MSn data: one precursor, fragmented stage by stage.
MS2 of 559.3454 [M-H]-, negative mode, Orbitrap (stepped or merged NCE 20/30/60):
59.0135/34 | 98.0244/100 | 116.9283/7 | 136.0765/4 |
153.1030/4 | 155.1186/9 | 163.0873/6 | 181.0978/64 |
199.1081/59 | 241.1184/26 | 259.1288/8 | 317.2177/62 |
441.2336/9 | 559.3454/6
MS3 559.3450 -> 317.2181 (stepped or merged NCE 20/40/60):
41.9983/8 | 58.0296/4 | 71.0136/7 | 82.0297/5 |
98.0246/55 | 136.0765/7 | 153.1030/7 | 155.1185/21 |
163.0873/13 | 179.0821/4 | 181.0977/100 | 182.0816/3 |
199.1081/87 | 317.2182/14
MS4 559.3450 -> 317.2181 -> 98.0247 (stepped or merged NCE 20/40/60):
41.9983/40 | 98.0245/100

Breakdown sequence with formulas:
C25H47N6O8- -(C11H18N2O4)-> C14H29N4O4- -(C10H25N3O2)-> C4H4NO2-
1. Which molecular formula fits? C25H48N6O8
2. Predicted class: Carboxylic acid derivatives
3. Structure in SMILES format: CC(=O)N(O)CCCCCNC(=O)CCC(=O)N(O)CCCCCNC(=O)CCC(=O)N(O)CCCCCN
4. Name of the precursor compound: deferoxamine
5. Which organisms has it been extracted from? Streptomyces coelicolor, Streptomyces albidoflavus, Streptomyces pilosus and others
